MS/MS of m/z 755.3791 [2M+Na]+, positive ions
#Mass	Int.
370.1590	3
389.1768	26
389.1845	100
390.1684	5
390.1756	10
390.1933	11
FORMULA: C22H26N2O3
PRECURSOR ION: C44H52N4NaO6+
INSTRUMENT: Bruker timsTOF Pro 2
COLLISION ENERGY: 40 eV
CCS: 275.3
